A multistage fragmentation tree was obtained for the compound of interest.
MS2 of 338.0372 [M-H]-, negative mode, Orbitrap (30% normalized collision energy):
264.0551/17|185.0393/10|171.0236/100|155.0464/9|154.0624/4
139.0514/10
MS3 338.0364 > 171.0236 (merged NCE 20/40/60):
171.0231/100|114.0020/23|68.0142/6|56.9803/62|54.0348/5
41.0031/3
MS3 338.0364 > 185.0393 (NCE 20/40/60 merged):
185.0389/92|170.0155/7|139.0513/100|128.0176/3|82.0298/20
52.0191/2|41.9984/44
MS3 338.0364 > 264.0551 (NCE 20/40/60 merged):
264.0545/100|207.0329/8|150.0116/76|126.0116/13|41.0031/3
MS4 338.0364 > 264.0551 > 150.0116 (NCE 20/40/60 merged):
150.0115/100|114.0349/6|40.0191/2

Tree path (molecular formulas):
C14H13ClN3O3S- -(C8H6ClNO)-> C6H7N2O2S-
C14H13ClN3O3S- -(C7H4ClNO)-> C7H9N2O2S-
Composition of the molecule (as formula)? C14H14ClN3O3S. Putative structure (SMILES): Cn1c(SCC(=O)Nc2ccc(Cl)cc2)cc(=O)n(C)c1=O.
